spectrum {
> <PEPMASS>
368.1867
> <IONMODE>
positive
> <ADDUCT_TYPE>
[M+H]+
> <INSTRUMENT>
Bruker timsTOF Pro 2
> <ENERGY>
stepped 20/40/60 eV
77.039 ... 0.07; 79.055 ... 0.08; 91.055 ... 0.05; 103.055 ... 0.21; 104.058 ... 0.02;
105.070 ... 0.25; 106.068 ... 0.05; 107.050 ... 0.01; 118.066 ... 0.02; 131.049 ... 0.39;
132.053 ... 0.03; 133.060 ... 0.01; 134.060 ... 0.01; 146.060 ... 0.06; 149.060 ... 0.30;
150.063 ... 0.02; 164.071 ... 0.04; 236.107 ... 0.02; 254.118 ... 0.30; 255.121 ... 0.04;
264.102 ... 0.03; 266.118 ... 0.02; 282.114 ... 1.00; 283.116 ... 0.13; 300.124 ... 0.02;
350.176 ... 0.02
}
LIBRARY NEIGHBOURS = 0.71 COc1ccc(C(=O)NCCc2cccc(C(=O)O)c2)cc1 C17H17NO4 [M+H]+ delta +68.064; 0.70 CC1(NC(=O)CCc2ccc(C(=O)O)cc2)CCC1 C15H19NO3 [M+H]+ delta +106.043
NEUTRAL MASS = 367.1784
FORMULA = C22H25NO4
PRECURSOR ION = C22H26NO4+
FRAGMENTS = 282.114 C17H16NO3+; 254.118 C16H16NO2+; 131.049 C9H7O+
DIAGNOSTIC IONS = 91.055 = benzyl/tropylium; 77.039 = phenyl
SMILES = O=C(O)c1cccc(CCNC(=O)C(OC2CCCC2)c2ccccc2)c1
NAME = 3-{2-[2-(cyclopentyloxy)-2-phenylacetamido]ethyl}benzoic acid
